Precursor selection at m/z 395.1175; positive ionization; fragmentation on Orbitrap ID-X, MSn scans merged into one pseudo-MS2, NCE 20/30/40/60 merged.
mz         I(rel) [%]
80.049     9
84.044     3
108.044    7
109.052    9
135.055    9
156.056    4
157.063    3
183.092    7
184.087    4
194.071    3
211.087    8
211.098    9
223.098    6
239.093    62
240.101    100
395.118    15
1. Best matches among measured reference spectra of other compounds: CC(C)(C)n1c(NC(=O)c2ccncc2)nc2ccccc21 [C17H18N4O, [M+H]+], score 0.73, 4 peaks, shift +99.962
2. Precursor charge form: [M+H]+
3. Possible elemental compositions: C20H18N4O3S (+0.7 ppm), C13H28Cl2N2O5S (+1.6 ppm), C12H22F3N2O7P (-3.7 ppm), C13H22ClF3N2O6 (-4.1 ppm); 87 CHNOPSFCl formulas within 5 ppm
4. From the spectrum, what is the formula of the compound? C20H18N4O3S
5. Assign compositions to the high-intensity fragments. 239.093 C13H11N4O+, 223.098 C13H11N4+, 211.098 C12H11N4+
6. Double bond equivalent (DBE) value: 14
7. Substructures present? sulfone, aniline nitrogen, benzene ring, pyrazole, pyrimidine
8. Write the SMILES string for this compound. Cc1ccc(S(=O)(=O)c2c(Nc3ccccc3)[nH]n3c(=O)cc(C)nc23)cc1
